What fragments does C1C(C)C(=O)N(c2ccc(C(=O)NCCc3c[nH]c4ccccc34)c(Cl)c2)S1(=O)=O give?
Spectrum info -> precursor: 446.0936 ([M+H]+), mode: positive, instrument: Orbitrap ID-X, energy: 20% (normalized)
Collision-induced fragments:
| m/z | rel. int. | ion |
|---|---|---|
| 144.080 | 100 | C10H10N+ |
| 285.993 | 23 | C11H9ClNO4S+ |
| 303.020 | 2 | C11H12ClN2O4S+ |
| 429.067 | 5 | C21H18ClN2O4S+ |
| 446.093 | 12 | C21H21ClN3O4S+ |
